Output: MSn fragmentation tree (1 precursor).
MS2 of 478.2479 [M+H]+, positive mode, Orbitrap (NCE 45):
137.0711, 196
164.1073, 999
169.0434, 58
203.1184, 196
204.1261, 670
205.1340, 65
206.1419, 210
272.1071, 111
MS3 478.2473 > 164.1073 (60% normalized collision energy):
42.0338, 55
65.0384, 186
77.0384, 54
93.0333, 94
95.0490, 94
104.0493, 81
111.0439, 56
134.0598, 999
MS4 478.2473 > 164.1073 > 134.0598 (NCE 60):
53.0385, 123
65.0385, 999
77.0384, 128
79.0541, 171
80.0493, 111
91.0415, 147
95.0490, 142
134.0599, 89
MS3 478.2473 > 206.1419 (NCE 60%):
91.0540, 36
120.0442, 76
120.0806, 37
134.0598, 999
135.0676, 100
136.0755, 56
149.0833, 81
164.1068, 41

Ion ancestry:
C23H36N5O4S+ -(C13H22N4O3S)-> C10H14NO+ -(C2H6)-> C8H8NO+
C23H36N5O4S+ -(C11H18N3O3S)-> C12H18N2O+
Write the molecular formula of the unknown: C23H35N5O4S
Proposed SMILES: CCCCNC(=O)c1cn(CCC)nc1S(=O)(=O)N1CCN(c2ccccc2OCC)CC1
